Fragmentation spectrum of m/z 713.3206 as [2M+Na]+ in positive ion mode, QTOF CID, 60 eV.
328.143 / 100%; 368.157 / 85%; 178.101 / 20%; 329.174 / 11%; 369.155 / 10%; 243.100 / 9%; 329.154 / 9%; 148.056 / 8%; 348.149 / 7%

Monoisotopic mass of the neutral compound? 345.1664
Give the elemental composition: C16H22F3N3O2
Fragmentation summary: 148.056 C9H7FN+
In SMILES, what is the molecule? C(=O)(NC1CCCN(c2ccccc2F)C1)N(CCO)CC(F)F
Molecule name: 3-(2,2-difluoroethyl)-1-[1-(2-fluorophenyl)piperidin-3-yl]-3-(2-hydroxyethyl)urea
